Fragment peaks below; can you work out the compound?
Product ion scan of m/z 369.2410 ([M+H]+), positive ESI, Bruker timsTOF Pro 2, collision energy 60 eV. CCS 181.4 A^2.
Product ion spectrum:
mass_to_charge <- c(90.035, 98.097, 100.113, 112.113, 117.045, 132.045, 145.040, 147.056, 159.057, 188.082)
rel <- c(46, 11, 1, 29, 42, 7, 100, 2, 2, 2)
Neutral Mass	368.2325
Formula	C20H28N6O
Smiles	O=C(c1ccccc1-n1cnnn1)N1CCCC(CN2CCCCCC2)C1
